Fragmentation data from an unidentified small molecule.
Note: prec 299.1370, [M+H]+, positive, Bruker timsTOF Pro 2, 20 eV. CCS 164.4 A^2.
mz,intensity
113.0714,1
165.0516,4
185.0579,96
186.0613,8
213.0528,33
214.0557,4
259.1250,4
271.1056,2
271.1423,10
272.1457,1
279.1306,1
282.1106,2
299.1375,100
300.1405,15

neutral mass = 298.1293
formula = C15H17F3N2O
smiles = NC1CCN(C(=O)C2(c3cccc(C(F)(F)F)c3)CC2)C1
